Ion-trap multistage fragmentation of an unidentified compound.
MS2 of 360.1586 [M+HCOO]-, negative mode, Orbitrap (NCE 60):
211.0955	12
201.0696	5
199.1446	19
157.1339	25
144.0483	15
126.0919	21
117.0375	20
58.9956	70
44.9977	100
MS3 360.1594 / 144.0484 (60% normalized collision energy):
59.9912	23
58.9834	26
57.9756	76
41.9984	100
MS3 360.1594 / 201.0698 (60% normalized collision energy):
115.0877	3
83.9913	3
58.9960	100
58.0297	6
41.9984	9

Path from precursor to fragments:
C15H26N3O5S-, minus C9H16N2O4 gives C6H10NOS-
C15H26N3O5S-, minus C7H13NO3 gives C8H13N2O2S-
{"formula": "C14H25N3O3S", "smiles": "CC(=O)NCCCNC(=O)C1CSCN1C(=O)C(C)(C)C"}
